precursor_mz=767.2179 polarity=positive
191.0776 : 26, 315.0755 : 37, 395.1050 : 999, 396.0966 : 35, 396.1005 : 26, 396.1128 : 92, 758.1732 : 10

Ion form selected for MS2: [2M+Na]+. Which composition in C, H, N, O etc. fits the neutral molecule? C16H21FN2O5S. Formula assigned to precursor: C32H42F2N4NaO10S2+. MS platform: Bruker timsTOF Pro 2. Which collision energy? 20/40/60 eV combined.
